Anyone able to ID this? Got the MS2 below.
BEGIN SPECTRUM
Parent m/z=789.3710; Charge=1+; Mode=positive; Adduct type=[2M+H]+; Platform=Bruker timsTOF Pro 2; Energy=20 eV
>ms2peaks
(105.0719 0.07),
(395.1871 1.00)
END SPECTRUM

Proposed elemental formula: C22H23FN4O2
Translate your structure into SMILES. Cc1ccccc1CN1CCN(C(=O)c2nn(-c3ccc(F)cc3)cc2O)CC1
